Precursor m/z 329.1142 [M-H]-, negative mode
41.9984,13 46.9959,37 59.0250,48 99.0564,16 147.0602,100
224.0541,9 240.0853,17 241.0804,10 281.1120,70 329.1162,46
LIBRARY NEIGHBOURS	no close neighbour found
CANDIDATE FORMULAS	C15H20F2N2O2S (+0.4 ppm), C13H14F4N6 (-0.4 ppm), C9H20ClFN6O4 (-1.2 ppm), C12H21F3N2O3S (-3.1 ppm), C14H19FN2O6 (-3.8 ppm); 29 CHNOPSFCl formulas within 5 ppm
FORMULA	C15H20F2N2O2S
GROUPS	urea, thioether, benzene ring, aryl fluoride
SMILES	CSCC(C)NC(=O)NC1CCOC1c1ccc(F)c(F)c1
INSTRUMENT	Orbitrap ID-X
COLLISION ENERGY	NCE 15
